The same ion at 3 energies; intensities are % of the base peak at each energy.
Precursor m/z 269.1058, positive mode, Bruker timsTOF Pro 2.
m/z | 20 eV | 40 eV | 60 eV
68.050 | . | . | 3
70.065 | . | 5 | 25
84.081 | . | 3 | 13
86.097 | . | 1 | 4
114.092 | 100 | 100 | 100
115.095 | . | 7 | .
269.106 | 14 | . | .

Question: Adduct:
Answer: [M+H]+
Question: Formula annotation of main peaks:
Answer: 114.092 C6H12NO+; 84.081 C5H10N+; 70.065 C4H8N+
Question: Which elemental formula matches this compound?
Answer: C13H17ClN2O2
Question: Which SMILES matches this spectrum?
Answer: CC(C(=O)Nc1cccc(Cl)c1)N1CCOCC1
